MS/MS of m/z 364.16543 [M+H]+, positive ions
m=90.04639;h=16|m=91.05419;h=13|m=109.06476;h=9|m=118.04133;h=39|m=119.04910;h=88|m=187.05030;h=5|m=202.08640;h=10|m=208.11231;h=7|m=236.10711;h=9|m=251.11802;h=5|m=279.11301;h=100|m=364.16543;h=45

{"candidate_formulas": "C21H21N3O3 (-0.4 ppm), C10H26FN5O6S (-1.7 ppm), C17H25F3NO2P (+1.8 ppm); 32 CHNOPSFCl formulas within 5 ppm", "formula": "C21H21N3O3", "diagnostic_ions": "91.05419 = benzyl/tropylium", "smiles": "O=C(Nc1ccc2c(c1)C(=O)NCC2)c1ccc(CN2CCCC2=O)cc1", "instrument": "Orbitrap ID-X", "collision_energy": "NCE 20/30/60 merged"}
